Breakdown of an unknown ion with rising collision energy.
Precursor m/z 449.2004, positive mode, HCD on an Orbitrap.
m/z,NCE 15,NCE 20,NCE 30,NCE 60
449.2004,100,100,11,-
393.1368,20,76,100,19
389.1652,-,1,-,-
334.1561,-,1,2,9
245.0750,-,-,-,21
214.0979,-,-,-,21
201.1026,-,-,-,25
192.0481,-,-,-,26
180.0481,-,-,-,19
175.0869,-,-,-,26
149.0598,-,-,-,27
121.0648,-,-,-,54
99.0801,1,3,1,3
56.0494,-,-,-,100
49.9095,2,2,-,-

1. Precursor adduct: [M+H]+
2. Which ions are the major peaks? 393.1368 C21H21N4O2S+, 245.0750 C13H13N2OS+, 175.0869 C10H11N2O+
3. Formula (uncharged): C25H28N4O2S
4. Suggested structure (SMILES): COc1ccc(-n2c(C(C)(C)C)csc2=Nc2c(C)n(C)n(-c3ccccc3)c2=O)cc1
